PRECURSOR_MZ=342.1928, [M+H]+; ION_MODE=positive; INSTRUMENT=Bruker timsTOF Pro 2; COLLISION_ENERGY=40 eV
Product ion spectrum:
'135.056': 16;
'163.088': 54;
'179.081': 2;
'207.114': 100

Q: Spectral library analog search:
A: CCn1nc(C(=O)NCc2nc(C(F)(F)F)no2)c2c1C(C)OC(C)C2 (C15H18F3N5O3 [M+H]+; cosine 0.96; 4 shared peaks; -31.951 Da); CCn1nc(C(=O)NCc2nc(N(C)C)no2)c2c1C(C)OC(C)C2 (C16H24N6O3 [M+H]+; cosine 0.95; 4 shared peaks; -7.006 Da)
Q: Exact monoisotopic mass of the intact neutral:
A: 341.1852
Q: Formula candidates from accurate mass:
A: C18H23N5O2 (+1.0 ppm), C12H28ClN5O4 (+7.4 ppm), C16H22F3N5 (+8.2 ppm), C18H28FNO2S (+8.9 ppm); 32 CHNOPSFCl formulas within 10 ppm
Q: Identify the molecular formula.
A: C18H23N5O2
Q: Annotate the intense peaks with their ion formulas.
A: 207.114 C11H15N2O2+; 163.088 C9H11N2O+; 135.056 C7H7N2O+
Q: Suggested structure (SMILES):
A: CCn1nc(C(=O)N2CCc3ncncc3C2)c2c1C(C)OC(C)C2
